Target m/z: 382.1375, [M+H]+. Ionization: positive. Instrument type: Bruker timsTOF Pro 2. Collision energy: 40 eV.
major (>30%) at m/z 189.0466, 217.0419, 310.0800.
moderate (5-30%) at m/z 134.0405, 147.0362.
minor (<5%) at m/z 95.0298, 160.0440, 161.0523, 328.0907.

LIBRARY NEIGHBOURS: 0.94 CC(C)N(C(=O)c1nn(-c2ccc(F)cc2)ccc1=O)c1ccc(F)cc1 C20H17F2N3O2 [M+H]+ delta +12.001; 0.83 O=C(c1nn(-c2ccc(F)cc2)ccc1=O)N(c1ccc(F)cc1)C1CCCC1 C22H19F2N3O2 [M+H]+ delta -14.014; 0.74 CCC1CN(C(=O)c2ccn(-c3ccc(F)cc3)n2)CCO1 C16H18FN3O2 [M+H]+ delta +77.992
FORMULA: C21H17F2N3O2
GROUPS: amide, benzene ring, aryl fluoride
SMILES: O=C(c1nn(-c2ccc(F)cc2)ccc1=O)N(c1ccc(F)cc1)C1CCC1
